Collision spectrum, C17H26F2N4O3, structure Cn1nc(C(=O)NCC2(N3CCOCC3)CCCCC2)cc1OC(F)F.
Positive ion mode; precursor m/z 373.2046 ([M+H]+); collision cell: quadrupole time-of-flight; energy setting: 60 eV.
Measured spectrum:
175.0322 999
125.0352 614
95.0861 95
88.0765 80
67.0551 21
Ion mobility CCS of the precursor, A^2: 187.0
